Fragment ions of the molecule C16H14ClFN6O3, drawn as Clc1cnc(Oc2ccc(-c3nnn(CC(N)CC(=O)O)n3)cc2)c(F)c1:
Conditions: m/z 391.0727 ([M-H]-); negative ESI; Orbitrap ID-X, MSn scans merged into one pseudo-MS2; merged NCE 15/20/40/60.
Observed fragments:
#M/Z RelativeIntensity
145.9812 1000
262.0177 518
290.0237 531
